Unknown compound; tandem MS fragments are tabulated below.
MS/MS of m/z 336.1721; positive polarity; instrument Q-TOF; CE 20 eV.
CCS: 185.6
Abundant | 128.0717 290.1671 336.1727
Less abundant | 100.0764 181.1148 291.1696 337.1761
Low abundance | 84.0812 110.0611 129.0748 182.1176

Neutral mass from [M+H]+: 336.1721 - 1.0073 = 335.1648 Da.
The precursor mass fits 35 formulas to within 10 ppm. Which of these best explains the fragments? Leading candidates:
C17H22FN3O3 +0.9 ppm, 90%
C10H19F2N9O2 +5.5 ppm, 92%
C17H25N3O2S -5.7 ppm, 92%
C12H20F3N7O -9.9 ppm, 92%
Tie-break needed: C17H22FN3O3 = C10H19F2N9O2 on fragment coverage. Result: C17H22FN3O3 (+0.9 ppm, RDBE 8).
Explained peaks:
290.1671 C16H21FN3O+, loss of formic acid (or H2O + CO) (CH2O2)
181.1148 C10H14FN2+, loss of C7H9NO3
128.0717 C6H10NO2+, loss of C11H13FN2O
100.0764 C5H10NO+, loss of C12H13FN2O2
Correct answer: O=C(O)C1CCCN1CC(=O)N1CCN(c2ccc(F)cc2)CC1 with formula C17H22FN3O3
